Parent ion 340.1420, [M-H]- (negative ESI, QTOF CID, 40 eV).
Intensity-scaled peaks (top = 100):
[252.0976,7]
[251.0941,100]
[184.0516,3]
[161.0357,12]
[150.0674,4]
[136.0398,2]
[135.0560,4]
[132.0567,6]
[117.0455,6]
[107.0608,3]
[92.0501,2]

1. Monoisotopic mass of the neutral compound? 341.1488
2. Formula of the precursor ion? C17H18N5O3-
3. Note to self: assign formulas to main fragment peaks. 251.0941 C14H11N4O-, 184.0516 C10H6N3O-, 161.0357 C8H5N2O2-, 150.0674 C7H8N3O-, 135.0560 C7H7N2O-, 132.0567 C7H6N3-, 117.0455 C7H5N2-, 107.0608 C6H7N2-
4. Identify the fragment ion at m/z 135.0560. C7H7N2O-
5. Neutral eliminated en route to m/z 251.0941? C3H7NO2
6. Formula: C17H19N5O3
7. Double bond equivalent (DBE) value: 11
8. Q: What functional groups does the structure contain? amide; benzene ring; pyrazole
9. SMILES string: NC(=O)CCNC(=O)c1ccccc1NC(=O)c1cc(C2CC2)[nH]n1
